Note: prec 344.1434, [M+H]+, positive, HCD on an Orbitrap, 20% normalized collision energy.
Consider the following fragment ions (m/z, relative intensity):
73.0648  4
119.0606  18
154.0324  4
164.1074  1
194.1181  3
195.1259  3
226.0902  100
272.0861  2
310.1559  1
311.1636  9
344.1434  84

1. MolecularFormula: C18H21N3O2S
2. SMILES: COCCCOc1ccnc(CSc2nc3ccccc3[nH]2)c1C
